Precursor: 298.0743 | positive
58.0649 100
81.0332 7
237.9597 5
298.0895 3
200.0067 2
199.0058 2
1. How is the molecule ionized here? [M+H]+
2. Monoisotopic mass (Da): 297.0671
3. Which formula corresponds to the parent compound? C13H15NO5S
4. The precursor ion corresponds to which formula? C13H16NO5S+
5. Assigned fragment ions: 81.0332 C5H5O+, 58.0649 C3H8N+
6. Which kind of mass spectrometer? Orbitrap ID-X
7. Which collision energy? 15% (normalized)
